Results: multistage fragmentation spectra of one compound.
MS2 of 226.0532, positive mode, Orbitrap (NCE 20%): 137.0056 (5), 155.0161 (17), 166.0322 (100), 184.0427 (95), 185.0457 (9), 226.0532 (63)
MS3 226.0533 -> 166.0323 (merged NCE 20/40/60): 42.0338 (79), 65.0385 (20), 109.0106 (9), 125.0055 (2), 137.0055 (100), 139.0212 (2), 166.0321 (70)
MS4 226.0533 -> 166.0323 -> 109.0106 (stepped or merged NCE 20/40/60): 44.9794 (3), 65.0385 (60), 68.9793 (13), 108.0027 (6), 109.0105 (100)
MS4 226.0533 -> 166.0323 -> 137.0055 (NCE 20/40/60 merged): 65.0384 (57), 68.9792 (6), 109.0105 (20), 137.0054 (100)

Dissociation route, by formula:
C10H12NO3S+ -(C2H4O2)-> C8H8NOS+ -(C2H3NO)-> C6H5S+
C10H12NO3S+ -(C2H4O2)-> C8H8NOS+ -(CH3N)-> C7H5OS+
ADDUCT	[M+H]+
FORMULA	C10H11NO3S
SMILES	CC(=O)N1CCc2sc(C(=O)O)cc2C1
